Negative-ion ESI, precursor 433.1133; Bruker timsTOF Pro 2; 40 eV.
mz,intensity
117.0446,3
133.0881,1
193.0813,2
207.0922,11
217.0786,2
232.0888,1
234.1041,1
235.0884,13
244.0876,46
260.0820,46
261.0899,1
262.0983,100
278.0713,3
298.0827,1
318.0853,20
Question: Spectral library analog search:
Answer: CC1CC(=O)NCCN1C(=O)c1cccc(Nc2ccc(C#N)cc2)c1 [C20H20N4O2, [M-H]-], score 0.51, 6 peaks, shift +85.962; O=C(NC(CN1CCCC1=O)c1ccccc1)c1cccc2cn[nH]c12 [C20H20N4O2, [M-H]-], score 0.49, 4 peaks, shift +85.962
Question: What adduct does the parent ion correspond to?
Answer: [M+HCOO]-
Question: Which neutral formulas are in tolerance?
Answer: C14H21FN6O2S2 (-0.1 ppm), C19H15F3N4O2 (+1.0 ppm), C14H13FN10O3 (-1.3 ppm), C9H21F5N6OS2 (+3.2 ppm); 155 CHNOPSFCl formulas within 10 ppm
Question: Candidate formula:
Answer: C19H15F3N4O2
Question: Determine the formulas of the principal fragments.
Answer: 262.0983 C16H12N3O-, 260.0820 C16H10N3O-, 244.0876 C16H10N3-
Question: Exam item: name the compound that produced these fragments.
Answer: 1-[4-(1H-1,3-benzodiazol-1-yl)benzoyl]-3-(2,2,2-trifluoroethyl)imidazolidin-4-one
Question: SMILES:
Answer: O=C1CN(C(=O)c2ccc(-n3cnc4ccccc43)cc2)CN1CC(F)(F)F
